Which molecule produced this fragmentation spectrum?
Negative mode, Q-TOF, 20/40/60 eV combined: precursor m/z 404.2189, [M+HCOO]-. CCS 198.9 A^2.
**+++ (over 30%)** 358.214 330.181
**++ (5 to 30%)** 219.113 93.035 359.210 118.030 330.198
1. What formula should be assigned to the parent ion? C21H30N3O5-
2. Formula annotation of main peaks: 358.214 C20H28N3O3-; 330.181 C18H24N3O3-; 219.113 C12H15N2O2-; 118.030 C7H4NO-; 93.035 C6H5O-
3. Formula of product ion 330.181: C18H24N3O3-
4. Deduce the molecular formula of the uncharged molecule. C20H29N3O3
5. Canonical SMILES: CCOc1ccccc1C(=O)NCC1(NC(=O)C2CCN(C)C2)CCC1
6. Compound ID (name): N-(1-{[(2-ethoxyphenyl)formamido]methyl}cyclobutyl)-1-methylpyrrolidine-3-carboxamide
